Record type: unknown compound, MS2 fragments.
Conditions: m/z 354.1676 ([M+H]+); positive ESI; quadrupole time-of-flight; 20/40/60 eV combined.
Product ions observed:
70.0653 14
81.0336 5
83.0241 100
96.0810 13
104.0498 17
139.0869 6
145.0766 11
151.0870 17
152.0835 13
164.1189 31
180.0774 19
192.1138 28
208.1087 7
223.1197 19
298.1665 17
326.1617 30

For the [M+H]+ case the neutral comes to 354.1676 - 1.0073 = 353.1603 Da.
Formula: C17H19N7O2, +0.9 ppm, RDBE 12 (one of 51 candidates at 10 ppm).
Fragment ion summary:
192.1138 C10H14N3O+, loss of C7H6N4O
180.0774 C8H10N3O2+, loss of C9H10N4
164.1189 C9H14N3+, loss of C8H6N4O2
152.0835 C7H10N3O+, loss of C10H10N4O
104.0498 C7H6N+, loss of C10H14N6O2
83.0241 C3H3N2O+, loss of C14H17N5O
70.0653 C4H8N+, loss of C13H12N6O2; pyrrolinium (proline/pyrrolidine immonium)
Substructure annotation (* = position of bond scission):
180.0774 *C(=O)N1CCCC1c1nc(C)no1
152.0835 *N1CCCC1c1nc(C)no1
83.0241 *c1nc(C)no1
70.0653 *C1CCCN1*
Correct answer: Cc1noc(C2CCCN2C(=O)C(C)n2nnc(-c3ccccc3)n2)n1 with formula C17H19N7O2
